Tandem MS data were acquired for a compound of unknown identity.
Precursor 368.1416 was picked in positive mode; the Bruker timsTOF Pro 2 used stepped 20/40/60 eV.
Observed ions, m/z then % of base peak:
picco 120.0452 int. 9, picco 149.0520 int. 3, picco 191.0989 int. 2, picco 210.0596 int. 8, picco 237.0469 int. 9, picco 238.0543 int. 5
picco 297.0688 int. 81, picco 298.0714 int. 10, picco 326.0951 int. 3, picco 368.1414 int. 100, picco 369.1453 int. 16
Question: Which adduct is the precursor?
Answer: [M+H]+
Question: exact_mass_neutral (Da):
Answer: 367.1332
Question: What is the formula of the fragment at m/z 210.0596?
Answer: C13H7FN2+
Question: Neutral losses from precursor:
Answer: C4H9N (pyrrolidine) to 297.0688
Question: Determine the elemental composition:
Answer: C20H18FN3O3
Question: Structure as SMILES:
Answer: n1c(N2CCCC2)n(-c2ccc(F)cc2)c(=O)c2ccc(C(=O)OC)cc12
Question: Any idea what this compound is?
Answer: methyl 3-(4-fluorophenyl)-4-oxo-2-(pyrrolidin-1-yl)-3,4-dihydroquinazoline-7-carboxylate
